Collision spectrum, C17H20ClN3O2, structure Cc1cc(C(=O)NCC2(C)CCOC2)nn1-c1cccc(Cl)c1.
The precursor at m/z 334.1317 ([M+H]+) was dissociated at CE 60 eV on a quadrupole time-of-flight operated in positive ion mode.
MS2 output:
129.058   16
150.011   24
155.061   100
156.068   52
176.014   16
184.064   16
219.033   98
